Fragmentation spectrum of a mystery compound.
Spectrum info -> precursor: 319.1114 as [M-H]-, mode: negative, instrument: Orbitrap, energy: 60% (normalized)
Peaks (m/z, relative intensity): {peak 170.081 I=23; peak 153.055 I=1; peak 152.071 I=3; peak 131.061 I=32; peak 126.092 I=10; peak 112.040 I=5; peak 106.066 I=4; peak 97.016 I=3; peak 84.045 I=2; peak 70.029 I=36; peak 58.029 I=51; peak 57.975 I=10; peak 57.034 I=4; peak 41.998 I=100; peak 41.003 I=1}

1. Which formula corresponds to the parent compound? C16H20N2O3S
2. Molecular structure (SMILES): Cc1cccc(NC(=S)NC(=O)CC2CC(C)(C)OC2=O)c1
